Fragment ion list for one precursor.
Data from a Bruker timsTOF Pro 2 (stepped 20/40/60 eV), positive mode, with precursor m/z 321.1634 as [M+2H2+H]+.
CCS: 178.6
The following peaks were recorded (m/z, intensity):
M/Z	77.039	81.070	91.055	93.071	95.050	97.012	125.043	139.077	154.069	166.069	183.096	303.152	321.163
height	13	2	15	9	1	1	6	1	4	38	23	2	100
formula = C17H20N2O2S
smiles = O=C(O)C1CCCCC1NCc1csc(-c2ccccc2)n1
